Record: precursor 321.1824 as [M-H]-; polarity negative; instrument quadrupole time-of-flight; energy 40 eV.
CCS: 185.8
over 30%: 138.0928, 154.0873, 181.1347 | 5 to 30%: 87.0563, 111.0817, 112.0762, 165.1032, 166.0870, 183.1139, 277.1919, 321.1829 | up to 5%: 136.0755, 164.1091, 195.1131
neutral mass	322.1893
precursor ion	C17H25N2O4-
fragments	277.1919 C16H25N2O2-, 183.1139 C9H15N2O2-, 181.1347 C10H17N2O-, 166.0870 C9H12NO2-, 154.0873 C8H12NO2-, 138.0928 C8H12NO-, 112.0762 C6H10NO-, 87.0563 C3H7N2O-
neutral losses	CO2 (carbon dioxide) to 277.1919
formula	C17H26N2O4
rdbe	6
groups	carboxylic acid, amide, piperidine
smiles	CC(NC(=O)C1CCCC1)C(=O)N1CCC2(CC1)CC2C(=O)O
